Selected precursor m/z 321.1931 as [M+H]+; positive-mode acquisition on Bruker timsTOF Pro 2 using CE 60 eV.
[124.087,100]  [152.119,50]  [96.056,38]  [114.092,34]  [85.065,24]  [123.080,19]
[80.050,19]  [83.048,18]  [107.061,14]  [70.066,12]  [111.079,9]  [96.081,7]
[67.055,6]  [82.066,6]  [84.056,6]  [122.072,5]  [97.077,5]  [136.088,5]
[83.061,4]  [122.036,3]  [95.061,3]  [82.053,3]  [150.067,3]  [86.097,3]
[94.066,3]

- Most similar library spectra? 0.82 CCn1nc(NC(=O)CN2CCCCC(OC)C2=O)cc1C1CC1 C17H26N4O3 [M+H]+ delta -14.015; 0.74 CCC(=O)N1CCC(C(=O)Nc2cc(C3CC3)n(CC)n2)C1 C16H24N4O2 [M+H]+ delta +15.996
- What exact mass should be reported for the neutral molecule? 320.1848
- Top-ranked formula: C16H24N4O3
- Compound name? N-(5-cyclopropyl-1-ethyl-1H-pyrazol-3-yl)-2-(3-hydroxy-2-oxoazepan-1-yl)acetamide
- Give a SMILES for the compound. CCn1nc(NC(=O)CN2CCCCC(O)C2=O)cc1C1CC1
